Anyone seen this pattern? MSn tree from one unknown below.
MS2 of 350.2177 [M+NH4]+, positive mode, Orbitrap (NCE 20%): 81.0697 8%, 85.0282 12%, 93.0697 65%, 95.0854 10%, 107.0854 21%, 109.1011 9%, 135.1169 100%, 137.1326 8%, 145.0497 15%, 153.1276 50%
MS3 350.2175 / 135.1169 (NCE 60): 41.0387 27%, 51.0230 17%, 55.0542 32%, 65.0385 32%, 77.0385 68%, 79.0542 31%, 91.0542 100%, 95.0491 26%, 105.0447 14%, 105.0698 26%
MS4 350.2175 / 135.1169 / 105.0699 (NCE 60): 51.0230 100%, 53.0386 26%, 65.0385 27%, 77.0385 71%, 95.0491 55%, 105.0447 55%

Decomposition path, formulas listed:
C16H32NO7+, minus C6H17NO7 gives C10H15+, minus C2H6 gives C8H9+
Molecular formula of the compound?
C16H28O7
Name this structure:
Rosiridin
Suggested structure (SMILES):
CC(C)=CCC(O)C(C)=CCOC1OC(CO)C(O)C(O)C1O
